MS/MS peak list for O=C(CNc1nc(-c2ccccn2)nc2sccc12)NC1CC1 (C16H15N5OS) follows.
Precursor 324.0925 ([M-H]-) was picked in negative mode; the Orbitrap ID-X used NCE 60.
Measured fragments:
(81.975,13) (107.991,100) (121.994,23) (227.038,14) (241.054,12)(C12H9N4S-)
